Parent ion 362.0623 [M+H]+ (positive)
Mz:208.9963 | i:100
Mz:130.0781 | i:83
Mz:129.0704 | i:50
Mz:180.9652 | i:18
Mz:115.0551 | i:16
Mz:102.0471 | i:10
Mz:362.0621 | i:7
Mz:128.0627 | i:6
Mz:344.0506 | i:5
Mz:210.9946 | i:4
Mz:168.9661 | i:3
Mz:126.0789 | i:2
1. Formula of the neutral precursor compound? C15H16BrN5O
2. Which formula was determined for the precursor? C15H17BrN5O+
3. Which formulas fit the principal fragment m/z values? 344.0506 C15H15BrN5+; 208.9963 C10H10Br+; 180.9652 C8H6Br+; 130.0781 C10H10+; 129.0704 C10H9+; 128.0627 C10H8+
4. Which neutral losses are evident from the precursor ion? H2O (water) to 344.0506
5. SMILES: O=C(NC1(c2nnn[nH]2)CC1)C1(c2cccc(Br)c2)CCC1
6. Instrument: Bruker timsTOF Pro 2
7. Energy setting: stepped 20/40/60 eV
8. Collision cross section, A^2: 177.3
